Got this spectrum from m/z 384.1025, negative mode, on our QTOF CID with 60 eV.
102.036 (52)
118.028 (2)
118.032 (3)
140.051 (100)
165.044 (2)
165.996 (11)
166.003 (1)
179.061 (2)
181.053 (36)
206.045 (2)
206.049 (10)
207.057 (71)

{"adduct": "[M-H]-", "formula": "C19H19N3O4S", "precursor_ion": "C19H18N3O4S-", "fragments": "165.996 C7H4NO2S-; 102.036 C7H4N-", "smiles": "N#Cc1cccc(S(=O)(=O)Nc2cccc(OCC(=O)N3CCCC3)c2)c1"}
